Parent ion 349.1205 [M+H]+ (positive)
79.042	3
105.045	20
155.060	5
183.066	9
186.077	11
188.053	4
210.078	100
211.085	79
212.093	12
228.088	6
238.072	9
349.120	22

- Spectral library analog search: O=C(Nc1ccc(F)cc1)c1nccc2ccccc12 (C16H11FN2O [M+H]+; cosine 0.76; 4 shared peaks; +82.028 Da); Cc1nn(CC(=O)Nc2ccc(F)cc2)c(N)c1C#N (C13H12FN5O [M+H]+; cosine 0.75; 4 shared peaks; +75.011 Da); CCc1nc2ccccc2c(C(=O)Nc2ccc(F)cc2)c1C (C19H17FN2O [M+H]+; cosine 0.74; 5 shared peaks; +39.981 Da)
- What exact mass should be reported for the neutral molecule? 348.1135
- Best-fit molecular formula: C18H13FN6O
- Key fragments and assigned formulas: 238.072 C12H8N5O+, 212.093 C11H10N5+, 210.078 C11H8N5+
- Give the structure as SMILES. Cc1c(C(=O)Nc2ccc(F)cc2)cnc2nc(-c3cccnc3)nn12
- MS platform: Orbitrap ID-X
- Collision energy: 60% (normalized)
